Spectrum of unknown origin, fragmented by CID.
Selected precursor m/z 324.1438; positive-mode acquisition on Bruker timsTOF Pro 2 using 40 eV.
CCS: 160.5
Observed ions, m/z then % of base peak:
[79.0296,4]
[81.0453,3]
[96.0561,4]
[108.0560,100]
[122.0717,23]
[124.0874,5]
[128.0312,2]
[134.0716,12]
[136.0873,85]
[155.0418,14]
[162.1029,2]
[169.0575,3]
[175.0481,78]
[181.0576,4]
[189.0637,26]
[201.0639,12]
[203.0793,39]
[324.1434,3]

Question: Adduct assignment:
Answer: [M+H]+
Question: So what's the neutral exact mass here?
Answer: 323.1358
Question: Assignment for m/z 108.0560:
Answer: C5H6N3+
Question: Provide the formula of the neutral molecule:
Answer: C15H16F3N5
Question: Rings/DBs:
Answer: 9
Question: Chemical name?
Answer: 1-(pyrimidin-2-yl)-4-[6-(trifluoromethyl)pyridin-2-yl]-1,4-diazepane
Question: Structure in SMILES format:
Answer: FC(F)(F)c1cccc(N2CCCN(c3ncccn3)CC2)n1
